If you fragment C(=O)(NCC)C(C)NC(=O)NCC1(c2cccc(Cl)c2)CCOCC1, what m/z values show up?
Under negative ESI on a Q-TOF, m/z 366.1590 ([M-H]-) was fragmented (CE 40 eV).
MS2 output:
strong (>30%): 115.089
medium (5-30%): 98.062 141.068
weak (<5%): 195.057
CCS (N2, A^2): 188.8
